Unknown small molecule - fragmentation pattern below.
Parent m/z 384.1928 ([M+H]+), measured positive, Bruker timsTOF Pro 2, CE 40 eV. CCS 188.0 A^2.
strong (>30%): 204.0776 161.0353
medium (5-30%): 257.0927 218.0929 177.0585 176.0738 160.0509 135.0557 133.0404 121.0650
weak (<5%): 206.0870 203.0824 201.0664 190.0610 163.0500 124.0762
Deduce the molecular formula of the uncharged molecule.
C21H25N3O4
Structure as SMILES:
CCc1ccc(C2COCCN2C(=O)c2cc(C)nc3onc(C(C)C)c23)o1
Any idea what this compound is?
3-(5-ethylfuran-2-yl)-4-[6-methyl-3-(propan-2-yl)-[1,2]oxazolo[5,4-b]pyridine-4-carbonyl]morpholine
